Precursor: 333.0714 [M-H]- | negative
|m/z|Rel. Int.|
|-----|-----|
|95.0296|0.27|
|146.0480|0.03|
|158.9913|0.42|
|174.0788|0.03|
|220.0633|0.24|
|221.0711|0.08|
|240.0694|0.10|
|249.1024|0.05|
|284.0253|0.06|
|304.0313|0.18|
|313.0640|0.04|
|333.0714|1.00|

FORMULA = C16H15FN2O3S
FRAGMENTS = 304.0313 C14H9FN2O3S-; 284.0253 C14H8N2O3S-; 95.0296 C6H4F-
SMILES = CCN1C(=O)Cc2cc(NS(=O)(=O)c3ccccc3F)ccc21
INSTRUMENT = Orbitrap ID-X
COLLISION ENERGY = stepped or merged NCE 20/45/60
